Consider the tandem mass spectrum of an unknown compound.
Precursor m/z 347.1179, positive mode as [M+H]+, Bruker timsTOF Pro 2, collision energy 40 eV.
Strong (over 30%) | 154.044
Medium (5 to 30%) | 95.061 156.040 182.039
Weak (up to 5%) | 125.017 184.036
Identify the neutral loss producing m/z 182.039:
C9H11NO2
So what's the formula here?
C16H18N4O3S
RDBE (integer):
10
Deduced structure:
Cc1cc(N)nc(SCC(=O)Nc2ccc3c(c2)OCCCO3)n1
